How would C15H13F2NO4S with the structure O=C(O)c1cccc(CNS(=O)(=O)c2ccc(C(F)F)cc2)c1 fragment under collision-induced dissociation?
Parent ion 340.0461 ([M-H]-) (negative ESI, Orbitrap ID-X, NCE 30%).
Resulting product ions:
61.9879 / 0.47
63.9620 / 1.00
107.0373 / 0.17
189.9901 / 0.44
205.0009 / 0.59
206.0087 / 0.30
296.0558 / 0.35
340.0457 / 0.38
